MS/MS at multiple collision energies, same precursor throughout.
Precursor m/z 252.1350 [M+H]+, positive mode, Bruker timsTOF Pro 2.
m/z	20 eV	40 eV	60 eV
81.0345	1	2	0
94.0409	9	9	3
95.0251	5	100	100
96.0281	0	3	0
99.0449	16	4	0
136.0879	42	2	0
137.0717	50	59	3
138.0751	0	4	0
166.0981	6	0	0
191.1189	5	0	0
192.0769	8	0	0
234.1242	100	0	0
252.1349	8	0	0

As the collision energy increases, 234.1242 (C12H16N3O2+) gives way to 95.0251 (C4H3N2O+) as the dominant ion.
Main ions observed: 234.1242 C12H16N3O2+, 137.0717 C7H9N2O+, 136.0879 C7H10N3+, 99.0449 C5H7O2+, 95.0251 C4H3N2O+. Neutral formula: C12H17N3O3. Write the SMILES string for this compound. CC(C)n1ccc(C(=O)NCC2(C(=O)O)CC2)n1. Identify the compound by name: 1-({[1-(propan-2-yl)-1H-pyrazol-3-yl]formamido}methyl)cyclopropane-1-carboxylic acid.
